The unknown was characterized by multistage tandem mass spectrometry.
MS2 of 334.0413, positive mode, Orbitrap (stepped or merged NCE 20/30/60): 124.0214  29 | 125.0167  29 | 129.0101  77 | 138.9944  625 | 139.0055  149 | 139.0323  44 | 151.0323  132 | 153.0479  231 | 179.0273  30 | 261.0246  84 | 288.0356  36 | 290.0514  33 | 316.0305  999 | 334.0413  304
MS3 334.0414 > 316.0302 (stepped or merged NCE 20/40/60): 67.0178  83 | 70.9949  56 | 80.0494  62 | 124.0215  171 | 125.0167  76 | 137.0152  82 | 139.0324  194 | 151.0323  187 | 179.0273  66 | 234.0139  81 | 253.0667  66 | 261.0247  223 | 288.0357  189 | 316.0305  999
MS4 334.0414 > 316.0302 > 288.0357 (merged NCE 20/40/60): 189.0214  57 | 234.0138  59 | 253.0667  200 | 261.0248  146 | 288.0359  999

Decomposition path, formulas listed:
C15H13ClN3O2S+ -(H2O)-> C15H11ClN3OS+ -(CO)-> C14H11ClN3S+
Q: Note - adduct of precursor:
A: [M+H]+
Q: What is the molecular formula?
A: C15H12ClN3O2S
Q: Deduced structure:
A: c1cc(C(=O)Nc2c(C)nc3scc(C)n3c2=O)ccc1Cl
